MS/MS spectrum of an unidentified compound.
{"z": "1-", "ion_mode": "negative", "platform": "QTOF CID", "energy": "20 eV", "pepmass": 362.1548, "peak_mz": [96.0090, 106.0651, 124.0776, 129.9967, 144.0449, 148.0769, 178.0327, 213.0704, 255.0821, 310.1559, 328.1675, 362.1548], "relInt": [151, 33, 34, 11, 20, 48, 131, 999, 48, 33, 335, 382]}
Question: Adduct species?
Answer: [M-H]-
Question: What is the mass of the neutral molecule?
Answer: 363.1617
Question: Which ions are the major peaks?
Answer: 255.0821 C11H15N2O3S-; 213.0704 C9H13N2O2S-; 178.0327 C9H8NOS-; 148.0769 C9H10NO-; 124.0776 C7H10NO-; 106.0651 C7H8N-
Question: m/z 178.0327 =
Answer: C9H8NOS-
Question: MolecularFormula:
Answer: C18H25N3O3S
Question: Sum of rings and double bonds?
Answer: 8
Question: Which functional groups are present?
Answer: amide; thioether; benzene ring
Question: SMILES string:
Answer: Cc1ccc(NC(=O)CSCC(=O)NC2CCCC(C(N)=O)C2)cc1
